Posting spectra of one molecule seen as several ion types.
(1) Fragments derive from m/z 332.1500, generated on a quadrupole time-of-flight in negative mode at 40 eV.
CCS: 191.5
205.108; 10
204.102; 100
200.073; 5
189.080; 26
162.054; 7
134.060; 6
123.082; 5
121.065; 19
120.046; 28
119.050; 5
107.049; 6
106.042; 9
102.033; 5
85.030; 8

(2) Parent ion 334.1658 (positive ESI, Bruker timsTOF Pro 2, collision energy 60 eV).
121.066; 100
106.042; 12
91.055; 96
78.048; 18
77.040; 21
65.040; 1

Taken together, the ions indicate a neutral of 333.1573 from 332.1500 as [M-H]-; 333.1585 from 334.1658 as [M+H]+.
Q: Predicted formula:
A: C18H23NO5
Q: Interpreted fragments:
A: from the [M+H]+ precursor, 121.066 C8H9O+; 106.042 C7H6O+; 91.055 C7H7+; 78.048 C6H6+; 77.040 C6H5+
Q: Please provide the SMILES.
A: COc1cccc(CN(CC2CCCO2)C(=O)C2CC2C(=O)O)c1
